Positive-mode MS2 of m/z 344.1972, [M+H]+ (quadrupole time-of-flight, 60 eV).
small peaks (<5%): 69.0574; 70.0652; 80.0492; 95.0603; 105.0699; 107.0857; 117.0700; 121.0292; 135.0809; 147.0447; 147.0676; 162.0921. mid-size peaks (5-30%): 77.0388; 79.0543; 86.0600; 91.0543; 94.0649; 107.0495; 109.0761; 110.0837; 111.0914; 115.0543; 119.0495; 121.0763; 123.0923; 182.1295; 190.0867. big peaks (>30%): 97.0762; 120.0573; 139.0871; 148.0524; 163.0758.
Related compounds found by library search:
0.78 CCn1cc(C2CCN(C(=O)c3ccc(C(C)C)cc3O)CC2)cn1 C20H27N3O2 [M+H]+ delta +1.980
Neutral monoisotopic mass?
343.1896
Write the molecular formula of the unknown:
C19H25N3O3
Give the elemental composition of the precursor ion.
C19H26N3O3+
Annotation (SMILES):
Cc1n[nH]c(C)c1C1COCCN1C(=O)c1ccc(C(C)C)cc1O
What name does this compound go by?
2-[3-(3,5-dimethyl-1H-pyrazol-4-yl)morpholine-4-carbonyl]-5-(propan-2-yl)phenol
